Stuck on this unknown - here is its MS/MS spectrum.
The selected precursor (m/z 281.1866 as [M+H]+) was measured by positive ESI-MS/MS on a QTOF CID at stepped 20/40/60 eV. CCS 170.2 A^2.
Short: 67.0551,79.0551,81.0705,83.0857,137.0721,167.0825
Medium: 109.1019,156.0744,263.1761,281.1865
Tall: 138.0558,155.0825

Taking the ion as [M+H]+, the neutral mass is 281.1866 - 1.0073 = 280.1793 Da.
Considering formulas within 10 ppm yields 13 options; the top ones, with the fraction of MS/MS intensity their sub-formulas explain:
C8H24N8OS -0.2 ppm, 99%
C15H24N2O3 +2.3 ppm, 96%
C13H29O4P -3.6 ppm, 49%
C10H25ClN6O +5.3 ppm, 85%
Coverage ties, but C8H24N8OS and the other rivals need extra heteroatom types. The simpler C15H24N2O3 is right (+2.3 ppm; RDBE 5).
Reading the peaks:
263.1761 C15H23N2O2+, loss of water (H2O)
155.0825 C7H11N2O2+, loss of C8H14O
138.0558 C7H8NO2+, loss of C8H17NO
109.1019 C8H13+, loss of C7H12N2O3
81.0705 C6H9+, loss of C9H16N2O3
Identification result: N-[2-(hydroxymethyl)cycloheptyl]-5-(propan-2-yl)-1,2-oxazole-3-carboxamide (C15H24N2O3) with SMILES CC(C)c1cc(C(=O)NC2CCCCCC2CO)no1.
